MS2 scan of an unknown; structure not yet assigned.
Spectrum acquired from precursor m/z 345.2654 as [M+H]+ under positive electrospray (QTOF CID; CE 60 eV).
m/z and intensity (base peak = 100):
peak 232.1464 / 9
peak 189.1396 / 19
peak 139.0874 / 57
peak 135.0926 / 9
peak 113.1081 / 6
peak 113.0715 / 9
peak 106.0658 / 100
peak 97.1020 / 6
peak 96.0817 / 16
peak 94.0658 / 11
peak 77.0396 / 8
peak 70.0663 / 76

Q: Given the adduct [M+H]+, what is the neutral mass? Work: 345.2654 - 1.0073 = 344.2581 Da.
Formula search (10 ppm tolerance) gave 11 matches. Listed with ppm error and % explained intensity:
C20H32N4O +1.5 ppm, 74%
C18H37N2O2P -3.3 ppm, 35%
C13H29FN10 +6.0 ppm, 45%
m/z 139.0874 fits C7H11N2O+ from C20H32N4O but has no sub-formula in C13H29FN10.
best_formula=C20H32N4O ppm_error=+1.5 rdbe=7
Identify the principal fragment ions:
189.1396 C12H17N2+, loss of C8H16N2O
139.0874 C7H11N2O+, loss of C13H22N2
113.0715 C5H9N2O+, loss of C15H24N2
106.0658 C7H8N+, loss of C13H25N3O
96.0817 C6H10N+, loss of C14H23N3O
94.0658 C6H8N+, loss of C14H25N3O
70.0663 C4H8N+, loss of C16H25N3O
Pretty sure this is O=C(NC1CCCCCC1)NC1CCN(CCc2ccncc2)CC1 - formula checks out as C20H32N4O.
